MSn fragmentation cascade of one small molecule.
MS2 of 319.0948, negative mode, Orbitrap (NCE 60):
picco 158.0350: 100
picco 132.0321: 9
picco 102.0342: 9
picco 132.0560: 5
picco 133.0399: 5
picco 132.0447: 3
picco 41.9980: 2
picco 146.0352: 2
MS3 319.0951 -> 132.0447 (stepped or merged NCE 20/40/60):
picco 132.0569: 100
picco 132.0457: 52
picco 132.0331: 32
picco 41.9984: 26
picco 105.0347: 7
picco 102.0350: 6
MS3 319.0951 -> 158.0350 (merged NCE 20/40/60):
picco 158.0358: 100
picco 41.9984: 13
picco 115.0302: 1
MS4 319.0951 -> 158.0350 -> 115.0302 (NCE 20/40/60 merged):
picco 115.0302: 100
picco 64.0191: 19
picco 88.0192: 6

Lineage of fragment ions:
C16H11N6O2- -(C8H7N3O)-> C8H4N3O- -(CHNO)-> C7H3N2-
{"adduct": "[M-H]-", "formula": "C16H12N6O2", "name": "N-(1H-benzimidazol-2-yl)-2-(4-oxo-1,2,3-benzotriazin-3(4H)-yl)acetamide", "smiles": "O=C(Cn1nnc2ccccc2c1=O)Nc1nc2ccccc2[nH]1"}
